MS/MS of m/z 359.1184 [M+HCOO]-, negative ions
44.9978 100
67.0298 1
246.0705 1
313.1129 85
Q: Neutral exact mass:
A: 314.1201
Q: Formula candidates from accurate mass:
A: C16H18N4OS (+0.2 ppm), C17H24Cl2O (-0.7 ppm), C12H23FO6S (+0.8 ppm), C11H22O10 (-3.5 ppm); 20 CHNOPSFCl formulas within 5 ppm
Q: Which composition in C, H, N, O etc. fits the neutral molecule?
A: C16H18N4OS
Q: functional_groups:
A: amide; thiophene; pyrazole
Q: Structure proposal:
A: O=C(CC(c1ccsc1)n1cccc1)NCCn1cccn1
Q: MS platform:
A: Orbitrap ID-X
Q: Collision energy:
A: NCE 15%
